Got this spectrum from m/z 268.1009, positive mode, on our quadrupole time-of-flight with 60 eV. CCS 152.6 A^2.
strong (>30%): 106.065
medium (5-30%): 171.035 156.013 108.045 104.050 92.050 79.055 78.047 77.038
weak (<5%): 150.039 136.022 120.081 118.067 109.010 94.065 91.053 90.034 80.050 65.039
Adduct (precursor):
[M+H]+
What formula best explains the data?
C13H17NO3S
Putative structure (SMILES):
C=CCCC(=O)N(C)c1ccccc1S(C)(=O)=O
Which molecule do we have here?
N-(2-methanesulfonylphenyl)-N-methylpent-4-enamide
